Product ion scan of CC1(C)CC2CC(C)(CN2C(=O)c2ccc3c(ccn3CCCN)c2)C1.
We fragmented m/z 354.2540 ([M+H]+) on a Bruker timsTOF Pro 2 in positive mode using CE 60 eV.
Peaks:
67.0547   20 | 79.0544   19 | 81.0702   76 | 93.0701   18 | 95.0859   98 | 107.0858   22 | 116.0497   29 | 123.1171   17 | 130.0656   90 | 132.0809   50 | 135.1165   16 | 144.0449   100 | 156.0818   19 | 175.0871   18 | 201.1028   82 | 311.2116   20
CCS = 193.3
